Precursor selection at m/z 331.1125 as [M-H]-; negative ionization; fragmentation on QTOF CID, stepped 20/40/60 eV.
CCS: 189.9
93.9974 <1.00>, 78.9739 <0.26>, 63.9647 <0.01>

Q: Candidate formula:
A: C17H20N2O3S
Q: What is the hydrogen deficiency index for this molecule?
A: 9
Q: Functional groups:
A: amide; sulfonamide; benzene ring
Q: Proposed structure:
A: Cc1cc(C)cc(C(=O)Nc2ccc(CNS(C)(=O)=O)cc2)c1
Q: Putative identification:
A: N-[4-(methanesulfonamidomethyl)phenyl]-3,5-dimethylbenzamide
